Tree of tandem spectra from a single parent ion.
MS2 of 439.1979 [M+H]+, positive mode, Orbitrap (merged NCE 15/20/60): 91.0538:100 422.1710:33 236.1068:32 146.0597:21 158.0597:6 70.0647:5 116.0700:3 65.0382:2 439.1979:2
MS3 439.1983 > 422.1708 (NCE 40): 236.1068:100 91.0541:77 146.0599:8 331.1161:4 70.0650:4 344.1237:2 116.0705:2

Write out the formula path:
C23H27N4O5+ -(H3N)-> C23H24N3O5+
- Determine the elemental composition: C23H26N4O5
- Superclass/class: Organic acids and derivatives > Carboxylic acids and derivatives > Amino acids, peptides, and analogues
- Annotation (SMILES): NC(=O)NCCCC(NC(=O)Cn1ccc2ccc(OCc3ccccc3)cc21)C(=O)O
- Compound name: EiM08-12174
